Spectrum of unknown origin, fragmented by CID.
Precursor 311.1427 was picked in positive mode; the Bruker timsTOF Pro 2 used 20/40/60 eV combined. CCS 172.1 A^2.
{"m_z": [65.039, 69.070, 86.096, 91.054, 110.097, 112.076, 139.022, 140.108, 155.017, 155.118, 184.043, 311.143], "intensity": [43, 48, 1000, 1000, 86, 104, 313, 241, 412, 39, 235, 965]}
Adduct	[M+H]+
Formula	C15H22N2O3S
Groups	amide; sulfonamide; benzene ring; piperidine
Smiles	Cc1ccc(S(=O)(=O)NCCC(=O)N2CCCCC2)cc1
